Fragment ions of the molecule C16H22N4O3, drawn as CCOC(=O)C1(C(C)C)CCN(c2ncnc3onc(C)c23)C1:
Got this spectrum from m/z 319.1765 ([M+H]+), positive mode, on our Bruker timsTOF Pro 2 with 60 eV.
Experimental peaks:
s >30% at m/z 93.047 / 107.025 / 117.046 / 136.051 [C6H6N3O+] / 145.042 / 163.062 [C7H7N4O+] / 172.052 [C9H6N3O+] / 174.067 [C9H8N3O+] / 187.063 [C9H7N4O+] / 201.079 [C10H9N4O+].
m 5-30% at m/z 82.030 / 109.040.
